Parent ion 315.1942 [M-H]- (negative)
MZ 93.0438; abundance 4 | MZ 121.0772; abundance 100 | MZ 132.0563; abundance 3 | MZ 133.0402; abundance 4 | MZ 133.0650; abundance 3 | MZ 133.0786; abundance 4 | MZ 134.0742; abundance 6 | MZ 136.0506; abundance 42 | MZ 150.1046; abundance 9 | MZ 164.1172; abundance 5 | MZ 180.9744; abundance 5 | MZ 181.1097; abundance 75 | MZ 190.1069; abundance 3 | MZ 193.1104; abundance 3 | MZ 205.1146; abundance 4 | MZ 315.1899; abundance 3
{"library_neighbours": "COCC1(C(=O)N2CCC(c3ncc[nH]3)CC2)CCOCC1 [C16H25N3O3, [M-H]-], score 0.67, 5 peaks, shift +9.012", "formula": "C16H24N6O", "rdbe": "8", "groups": "amide, tertiary amine, piperidine, pyrazole", "smiles": "Cc1nn(C)c(C)c1NC(=O)CN1CCCC(c2ccn[nH]2)C1", "instrument": "Bruker timsTOF Pro 2", "collision_energy": "40 eV", "ccs": "179.4"}
